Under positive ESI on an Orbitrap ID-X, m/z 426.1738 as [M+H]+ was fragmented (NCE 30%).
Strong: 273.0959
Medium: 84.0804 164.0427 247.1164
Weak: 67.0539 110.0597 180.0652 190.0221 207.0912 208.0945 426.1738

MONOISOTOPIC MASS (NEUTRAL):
425.1675
PRECURSOR_FORMULA:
C19H23F3N5O3+
List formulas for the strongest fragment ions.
273.0959 C11H12F3N4O+, 164.0427 C5H5F3N3+, 84.0804 C5H10N+
The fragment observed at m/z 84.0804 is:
C5H10N+
Product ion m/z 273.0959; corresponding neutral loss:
C8H11NO2
Assigned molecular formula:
C19H22F3N5O3
How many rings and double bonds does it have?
10
What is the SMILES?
COc1ccc(NC(=O)N2CCC(Nc3cc(C(F)(F)F)ncn3)CC2)cc1OC
